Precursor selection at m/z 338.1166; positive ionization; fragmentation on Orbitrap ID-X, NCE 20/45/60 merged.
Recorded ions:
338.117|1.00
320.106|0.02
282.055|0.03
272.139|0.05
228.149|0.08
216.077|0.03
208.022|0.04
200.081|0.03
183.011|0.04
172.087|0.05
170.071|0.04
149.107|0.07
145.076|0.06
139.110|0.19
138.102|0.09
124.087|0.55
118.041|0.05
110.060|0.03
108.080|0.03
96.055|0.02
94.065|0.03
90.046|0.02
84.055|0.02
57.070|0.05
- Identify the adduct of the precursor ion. [M+H]+
- From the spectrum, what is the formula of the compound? C15H19N3O4S
- Structural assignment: Cc1ccc(S(=O)(=O)Nc2cc(C(C)(C)C)[nH]n2)cc1C(=O)O
